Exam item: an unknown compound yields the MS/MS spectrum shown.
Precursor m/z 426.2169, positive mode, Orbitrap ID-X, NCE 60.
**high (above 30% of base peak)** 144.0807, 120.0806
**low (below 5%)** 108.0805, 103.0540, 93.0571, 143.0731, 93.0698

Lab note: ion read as [M+H]+, so M = 426.2169 - 1.0073 = 425.2096 Da.
46 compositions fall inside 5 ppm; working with C27H27N3O2 (-1.7 ppm; RDBE 16).
The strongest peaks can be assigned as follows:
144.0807 C10H10N+, loss of C17H18N2O2
120.0806 C8H10N+, loss of C19H18N2O2; phenylalanine immonium
108.0805 C7H10N+, loss of C20H18N2O2
Putative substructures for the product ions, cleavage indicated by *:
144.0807 *Cc1c(C)[nH]c2ccccc12
120.0806 *NC(*)Cc1ccccc1
108.0805 *N(C)c1ccccc1
Output: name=pf74; formula=C27H27N3O2; smiles=c12ccccc1[nH]c(C)c2CC(=O)NC(Cc1ccccc1)C(=O)N(C)c1ccccc1
